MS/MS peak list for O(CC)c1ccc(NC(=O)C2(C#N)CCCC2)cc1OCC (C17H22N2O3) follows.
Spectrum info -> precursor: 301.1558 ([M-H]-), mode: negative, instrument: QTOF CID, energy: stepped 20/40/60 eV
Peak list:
**Tall (30-100%)** 94.066 [C6H8N-], 149.012, 150.019, 301.156 [C17H21N2O3-]
**Medium (5-30%)** 92.051 [C6H6N-], 121.017, 178.051 [C9H8NO3-], 272.117 [C15H16N2O3-]
**Short (0-5%)** 66.035 [C4H4N-], 243.077 [C13H11N2O3-]
